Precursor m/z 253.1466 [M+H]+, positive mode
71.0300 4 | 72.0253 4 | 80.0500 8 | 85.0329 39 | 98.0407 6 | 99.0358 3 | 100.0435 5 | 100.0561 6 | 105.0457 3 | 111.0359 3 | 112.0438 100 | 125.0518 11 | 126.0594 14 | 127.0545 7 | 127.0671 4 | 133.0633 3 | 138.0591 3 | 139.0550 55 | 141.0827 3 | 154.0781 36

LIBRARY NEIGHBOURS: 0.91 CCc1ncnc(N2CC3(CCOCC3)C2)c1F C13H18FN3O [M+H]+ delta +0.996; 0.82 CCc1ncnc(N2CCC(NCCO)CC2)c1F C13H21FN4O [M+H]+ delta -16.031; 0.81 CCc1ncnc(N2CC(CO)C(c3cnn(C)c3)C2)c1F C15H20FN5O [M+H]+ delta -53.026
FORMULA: C12H17FN4O
SMILES: CCc1ncnc(N2CC(NC3COC3)C2)c1F
NAME: 1-(6-ethyl-5-fluoropyrimidin-4-yl)-N-(oxetan-3-yl)azetidin-3-amine
INSTRUMENT: Bruker timsTOF Pro 2
COLLISION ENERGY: 60 eV
CCS: 161.3
